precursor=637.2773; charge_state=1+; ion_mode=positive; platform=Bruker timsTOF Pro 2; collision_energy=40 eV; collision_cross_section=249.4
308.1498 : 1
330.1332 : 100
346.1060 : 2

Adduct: [2M+Na]+
Formula: C17H17N5O
